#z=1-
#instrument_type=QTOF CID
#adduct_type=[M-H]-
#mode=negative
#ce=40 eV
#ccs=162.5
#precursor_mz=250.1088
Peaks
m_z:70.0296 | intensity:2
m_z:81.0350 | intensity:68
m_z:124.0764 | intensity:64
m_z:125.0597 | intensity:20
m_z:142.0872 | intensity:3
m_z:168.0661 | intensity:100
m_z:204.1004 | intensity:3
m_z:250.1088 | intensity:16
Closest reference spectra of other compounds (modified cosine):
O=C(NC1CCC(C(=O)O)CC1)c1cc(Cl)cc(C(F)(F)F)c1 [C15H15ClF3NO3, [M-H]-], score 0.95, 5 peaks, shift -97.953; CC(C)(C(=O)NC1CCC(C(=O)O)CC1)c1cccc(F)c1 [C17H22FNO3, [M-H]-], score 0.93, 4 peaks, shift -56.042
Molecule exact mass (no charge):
251.1158
Molecular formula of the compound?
C13H17NO4
Product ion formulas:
168.0661 C8H10NO3-, 142.0872 C7H12NO2-, 125.0597 C7H9O2-, 124.0764 C7H10NO-, 81.0350 C5H5O-
Give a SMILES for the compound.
Cc1ccoc1C(=O)NC1CCC(C(=O)O)CC1
